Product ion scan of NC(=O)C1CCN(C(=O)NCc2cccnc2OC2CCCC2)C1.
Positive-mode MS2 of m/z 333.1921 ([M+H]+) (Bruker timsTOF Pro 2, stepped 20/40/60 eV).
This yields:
peak 86.060 12, peak 98.060 15, peak 108.044 58, peak 115.087 100, peak 141.066 15, peak 151.050 18, peak 158.092 8, peak 265.132 42
CCS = 259.1
